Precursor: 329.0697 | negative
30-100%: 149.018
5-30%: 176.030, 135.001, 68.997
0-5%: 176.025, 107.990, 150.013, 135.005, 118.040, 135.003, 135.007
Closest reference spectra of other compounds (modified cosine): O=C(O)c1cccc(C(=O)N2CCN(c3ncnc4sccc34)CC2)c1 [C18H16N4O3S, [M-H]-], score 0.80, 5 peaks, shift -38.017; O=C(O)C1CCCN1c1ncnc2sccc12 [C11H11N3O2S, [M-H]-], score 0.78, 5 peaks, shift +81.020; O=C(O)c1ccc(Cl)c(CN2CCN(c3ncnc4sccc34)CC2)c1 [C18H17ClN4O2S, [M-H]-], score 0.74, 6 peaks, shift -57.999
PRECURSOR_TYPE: [M-H]-
Molecular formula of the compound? C13H13F3N4OS
Main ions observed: 150.013 C6H4N3S-, 149.018 C7H5N2S-, 135.001 C6H3N2S-, 68.997 CF3-
Any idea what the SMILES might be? O=C(NCC(F)(F)F)C1CCCN1c1ncnc2ccsc12
Instrument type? Bruker timsTOF Pro 2
Collision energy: 60 eV
Collision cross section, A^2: 166.3
